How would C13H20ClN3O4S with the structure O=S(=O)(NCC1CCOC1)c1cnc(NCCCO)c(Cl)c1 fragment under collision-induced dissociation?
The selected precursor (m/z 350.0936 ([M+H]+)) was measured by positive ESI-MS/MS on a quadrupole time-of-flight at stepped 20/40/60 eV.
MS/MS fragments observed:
111.995(5) C5H3ClN+, 139.007(10), 141.022(5), 157.017(3), 167.038(4), 176.095(6), 202.968(9) C6H4ClN2O2S+, 212.072(3), 219.995(3) C6H7ClN3O2S+, 220.979(4), 229.074(4), 231.995(3) C7H7ClN3O2S+, 275.025(5) C10H12ClN2O3S+, 278.036(9) C9H13ClN3O3S+, 293.036(7), 350.093(100) C13H21ClN3O4S+
